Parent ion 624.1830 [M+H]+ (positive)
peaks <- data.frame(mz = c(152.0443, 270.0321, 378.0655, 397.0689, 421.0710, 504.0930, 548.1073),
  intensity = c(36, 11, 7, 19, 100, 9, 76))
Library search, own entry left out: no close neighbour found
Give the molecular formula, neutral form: C29H27F2N7O5S
Assign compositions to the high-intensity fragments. 421.0710 C19H13N6O4S+
Predicted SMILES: CONC(=O)Nc1ccc(-c2sc3c(c2CN(C)C)c(=O)n(-c2ccc(OC)nn2)c(=O)n3Cc2c(F)cccc2F)cc1
Common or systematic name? Relugolix
Instrument: Orbitrap ID-X
Collision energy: NCE 30%
